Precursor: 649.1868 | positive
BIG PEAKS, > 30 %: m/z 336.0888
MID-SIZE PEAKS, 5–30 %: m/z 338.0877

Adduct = [2M+Na]+
Formula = C14H19NO5S
Instrument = Bruker timsTOF Pro 2
Collision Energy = 40 eV
Ccs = 242.3
